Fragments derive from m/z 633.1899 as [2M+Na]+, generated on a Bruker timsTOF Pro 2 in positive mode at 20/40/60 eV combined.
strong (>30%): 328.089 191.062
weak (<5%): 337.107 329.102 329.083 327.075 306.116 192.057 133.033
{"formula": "C15H16FN3OS", "precursor_ion": "C30H32F2N6NaO2S2+", "smiles": "CC1CCc2nc(NC(=O)Nc3ccccc3F)sc2C1", "name": "1-(2-fluorophenyl)-3-(6-methyl-4,5,6,7-tetrahydro-1,3-benzothiazol-2-yl)urea"}
